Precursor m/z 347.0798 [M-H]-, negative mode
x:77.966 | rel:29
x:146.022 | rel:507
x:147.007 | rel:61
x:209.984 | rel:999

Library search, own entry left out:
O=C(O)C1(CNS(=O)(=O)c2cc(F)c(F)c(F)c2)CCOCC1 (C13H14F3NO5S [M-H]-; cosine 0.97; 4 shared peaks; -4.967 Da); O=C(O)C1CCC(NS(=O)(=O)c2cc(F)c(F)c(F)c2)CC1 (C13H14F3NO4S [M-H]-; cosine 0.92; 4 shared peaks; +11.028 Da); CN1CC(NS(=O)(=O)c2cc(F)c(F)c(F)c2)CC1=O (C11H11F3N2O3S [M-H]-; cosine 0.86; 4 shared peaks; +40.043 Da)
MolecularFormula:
C13H15F3N4O2S
Suggested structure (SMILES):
O=S(=O)(NC(c1nnc(C)[nH]1)C(C)C)c1cc(F)c(F)c(F)c1
Instrument:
Bruker timsTOF Pro 2
CE:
40 eV
CCS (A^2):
170.8
